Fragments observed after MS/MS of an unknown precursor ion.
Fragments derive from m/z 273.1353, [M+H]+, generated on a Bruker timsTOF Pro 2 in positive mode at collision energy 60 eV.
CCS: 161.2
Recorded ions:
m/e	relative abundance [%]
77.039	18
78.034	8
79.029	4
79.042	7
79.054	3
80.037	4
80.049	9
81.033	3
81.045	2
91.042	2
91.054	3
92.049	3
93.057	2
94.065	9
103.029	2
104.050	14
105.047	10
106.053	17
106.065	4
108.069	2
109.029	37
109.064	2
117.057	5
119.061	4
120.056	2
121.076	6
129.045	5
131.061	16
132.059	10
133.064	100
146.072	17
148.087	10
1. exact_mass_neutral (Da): 272.1273
2. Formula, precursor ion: C14H17N4O2+
3. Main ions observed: 146.072 C8H8N3+; 109.029 C6H5O2+; 106.053 C6H6N2+
4. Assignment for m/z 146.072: C8H8N3+
5. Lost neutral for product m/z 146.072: C6H9NO2
6. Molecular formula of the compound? C14H16N4O2
7. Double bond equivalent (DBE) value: 9
8. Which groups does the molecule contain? amide; aniline nitrogen; pyrrolidine; furan
9. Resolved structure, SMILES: Cc1ccoc1C(=O)N1CCCC1c1ccc(N)nn1
10. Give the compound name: 6-[1-(3-methylfuran-2-carbonyl)pyrrolidin-2-yl]pyridazin-3-amine
